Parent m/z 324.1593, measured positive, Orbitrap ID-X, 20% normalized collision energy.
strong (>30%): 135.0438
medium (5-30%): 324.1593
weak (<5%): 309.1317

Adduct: [M+H]+
Formula: C20H21NO3
Fragments: 135.0438 C8H7O2+
